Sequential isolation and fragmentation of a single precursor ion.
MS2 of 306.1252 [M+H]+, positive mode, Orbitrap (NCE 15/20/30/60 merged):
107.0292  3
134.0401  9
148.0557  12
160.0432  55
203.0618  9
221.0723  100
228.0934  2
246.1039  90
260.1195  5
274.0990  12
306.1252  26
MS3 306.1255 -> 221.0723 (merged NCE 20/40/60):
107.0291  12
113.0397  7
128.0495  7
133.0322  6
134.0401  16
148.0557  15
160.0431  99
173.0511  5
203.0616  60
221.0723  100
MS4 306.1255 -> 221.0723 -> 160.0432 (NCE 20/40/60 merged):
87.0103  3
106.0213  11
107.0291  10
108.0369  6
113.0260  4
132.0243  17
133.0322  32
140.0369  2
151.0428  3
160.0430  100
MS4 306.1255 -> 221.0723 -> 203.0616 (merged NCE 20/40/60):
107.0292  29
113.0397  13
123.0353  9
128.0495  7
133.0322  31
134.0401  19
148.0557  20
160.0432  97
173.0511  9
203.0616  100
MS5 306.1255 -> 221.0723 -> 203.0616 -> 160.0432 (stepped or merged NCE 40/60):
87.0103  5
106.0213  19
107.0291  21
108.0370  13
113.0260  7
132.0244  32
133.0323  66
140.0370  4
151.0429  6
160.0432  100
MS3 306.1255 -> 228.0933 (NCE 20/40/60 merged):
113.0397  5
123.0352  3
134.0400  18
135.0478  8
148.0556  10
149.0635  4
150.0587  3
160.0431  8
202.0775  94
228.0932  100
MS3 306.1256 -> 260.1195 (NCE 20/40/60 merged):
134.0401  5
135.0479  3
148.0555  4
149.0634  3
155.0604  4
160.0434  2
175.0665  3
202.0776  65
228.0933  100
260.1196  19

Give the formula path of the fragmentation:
C15H17FN3O3+ -(C2H6O3)-> C13H11FN3+
C15H17FN3O3+ -(CH2O2)-> C14H15FN3O+
Q: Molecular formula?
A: C15H16FN3O3
Q: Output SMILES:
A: c1c(C(=O)NC(C)C(=O)OC)nn(-c2cccc(F)c2)c1C
